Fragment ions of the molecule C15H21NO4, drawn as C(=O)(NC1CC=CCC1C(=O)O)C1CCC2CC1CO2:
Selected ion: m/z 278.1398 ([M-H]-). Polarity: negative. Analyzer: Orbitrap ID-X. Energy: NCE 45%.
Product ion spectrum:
41.9981  43
98.0607  40
140.0713  35
154.0869  100
206.1183  6
278.1388  13
